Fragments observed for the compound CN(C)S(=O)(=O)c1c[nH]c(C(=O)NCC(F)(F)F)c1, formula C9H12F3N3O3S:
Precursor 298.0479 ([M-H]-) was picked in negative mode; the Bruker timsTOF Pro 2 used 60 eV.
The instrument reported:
81.0226:7 87.0113:13 102.0223:5[C6H2N2-] 103.0303:3[C6H3N2-] 119.0253:14[C6H3N2O-] 120.0334:4[C6H4N2O-] 122.0287:28 128.9897:4 130.0175:7 150.0239:100 170.0292:3 190.0359:4
